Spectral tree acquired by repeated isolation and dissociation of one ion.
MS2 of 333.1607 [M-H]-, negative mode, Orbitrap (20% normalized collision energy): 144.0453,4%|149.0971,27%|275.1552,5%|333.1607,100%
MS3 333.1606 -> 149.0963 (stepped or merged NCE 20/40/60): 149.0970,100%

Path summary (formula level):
C21H21N2O2- -(C11H8N2O)-> C10H13O-
- Best-fit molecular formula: C21H22N2O2
- Annotation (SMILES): Cc1ccc(C(C)C)c(OCC(=O)Nc2cccc3ncccc23)c1
